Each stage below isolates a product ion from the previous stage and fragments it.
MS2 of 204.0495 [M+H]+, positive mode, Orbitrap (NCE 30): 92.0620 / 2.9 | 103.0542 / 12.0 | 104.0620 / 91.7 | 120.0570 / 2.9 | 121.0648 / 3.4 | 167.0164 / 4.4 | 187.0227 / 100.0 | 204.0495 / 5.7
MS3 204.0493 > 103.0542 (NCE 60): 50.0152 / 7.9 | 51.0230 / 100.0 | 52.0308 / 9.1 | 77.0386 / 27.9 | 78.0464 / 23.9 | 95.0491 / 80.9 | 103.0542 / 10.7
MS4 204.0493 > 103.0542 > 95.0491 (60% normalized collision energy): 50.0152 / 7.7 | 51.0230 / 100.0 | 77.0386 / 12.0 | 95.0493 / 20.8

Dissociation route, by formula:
C8H11FNO2S+ -(FH4NO2S)-> C8H7+
1. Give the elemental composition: C8H10FNO2S
2. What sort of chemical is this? Phenethylamines
3. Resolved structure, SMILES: O=S(=O)(F)c1ccc(CCN)cc1
